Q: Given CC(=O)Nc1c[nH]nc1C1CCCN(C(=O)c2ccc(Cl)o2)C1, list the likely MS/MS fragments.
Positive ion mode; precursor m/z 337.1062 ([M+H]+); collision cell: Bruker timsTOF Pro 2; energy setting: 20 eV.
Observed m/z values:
strong (>30%): 193.109 235.119 295.096 337.107
medium (5-30%): 277.086 319.096
weak (<5%): 174.103 176.082 192.114
Ion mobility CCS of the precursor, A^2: 174.5
